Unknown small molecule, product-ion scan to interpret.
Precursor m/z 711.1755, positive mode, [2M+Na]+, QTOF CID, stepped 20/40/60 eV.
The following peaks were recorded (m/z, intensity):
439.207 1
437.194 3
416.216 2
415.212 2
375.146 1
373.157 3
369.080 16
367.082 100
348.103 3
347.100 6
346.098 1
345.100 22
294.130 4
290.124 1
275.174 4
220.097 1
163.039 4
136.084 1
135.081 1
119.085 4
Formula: C18H17ClN2O3
Name: 6-chloro-4-(2,3-dihydro-1,4-benzodioxine-5-carbonyl)-1-methyl-1,2,3,4-tetrahydroquinoxaline
Smiles: CN1CCN(C(=O)c2cccc3c2OCCO3)c2cc(Cl)ccc21
